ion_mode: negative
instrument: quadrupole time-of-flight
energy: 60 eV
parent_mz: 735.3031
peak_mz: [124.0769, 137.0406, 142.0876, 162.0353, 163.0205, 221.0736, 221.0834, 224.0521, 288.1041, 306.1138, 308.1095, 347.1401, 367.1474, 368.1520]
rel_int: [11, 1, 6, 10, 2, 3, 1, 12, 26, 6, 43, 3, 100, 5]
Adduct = [2M-H]-
Formula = C18H22F2N2O4
Fragments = 367.1474 C18H21F2N2O4-; 288.1041 C16H15FNO3-; 142.0876 C7H12NO2-; 124.0769 C7H10NO-
Smiles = CC(=O)NC(CC(=O)NC1CCC(C(=O)O)CC1)c1ccc(F)cc1F
